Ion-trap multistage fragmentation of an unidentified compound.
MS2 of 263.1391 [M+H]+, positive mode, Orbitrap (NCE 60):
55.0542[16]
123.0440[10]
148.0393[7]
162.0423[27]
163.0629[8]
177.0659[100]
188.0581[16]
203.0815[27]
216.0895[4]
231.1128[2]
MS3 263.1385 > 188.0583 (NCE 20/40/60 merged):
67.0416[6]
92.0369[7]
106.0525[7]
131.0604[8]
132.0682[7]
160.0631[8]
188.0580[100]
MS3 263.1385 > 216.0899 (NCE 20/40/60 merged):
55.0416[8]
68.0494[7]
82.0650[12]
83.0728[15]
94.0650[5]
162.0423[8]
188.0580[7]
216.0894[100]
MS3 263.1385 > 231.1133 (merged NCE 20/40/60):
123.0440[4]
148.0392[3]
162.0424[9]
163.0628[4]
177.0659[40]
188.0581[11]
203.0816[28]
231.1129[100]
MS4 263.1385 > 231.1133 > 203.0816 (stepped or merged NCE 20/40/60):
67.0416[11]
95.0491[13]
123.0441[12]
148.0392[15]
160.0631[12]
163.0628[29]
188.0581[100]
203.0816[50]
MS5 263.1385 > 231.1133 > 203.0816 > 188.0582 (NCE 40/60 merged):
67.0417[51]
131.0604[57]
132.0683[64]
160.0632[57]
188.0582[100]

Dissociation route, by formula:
C14H19N2O3+ -(C4H11O)-> C10H8N2O2+
C14H19N2O3+ -(C2H7O)-> C12H12N2O2+
C14H19N2O3+ -(CH4O)-> C13H15N2O2+ -(C2H4)-> C11H11N2O2+ -(CH3)-> C10H8N2O2+
1. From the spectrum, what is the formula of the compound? C14H18N2O3
2. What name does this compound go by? 5-methoxy-2-(4-methoxypiperidin-1-yl)-1,3-benzoxazole
3. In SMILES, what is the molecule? COc1ccc2oc(N3CCC(OC)CC3)nc2c1
